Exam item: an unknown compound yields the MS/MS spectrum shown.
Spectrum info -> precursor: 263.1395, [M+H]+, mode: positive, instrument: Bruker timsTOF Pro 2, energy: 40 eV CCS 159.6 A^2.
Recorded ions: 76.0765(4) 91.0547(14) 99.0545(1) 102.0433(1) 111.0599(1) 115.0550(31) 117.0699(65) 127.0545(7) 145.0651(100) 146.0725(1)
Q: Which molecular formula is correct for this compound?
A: C14H18N2O3
Q: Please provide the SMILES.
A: CC(CO)NC(=O)NC(C)c1cc2ccccc2o1
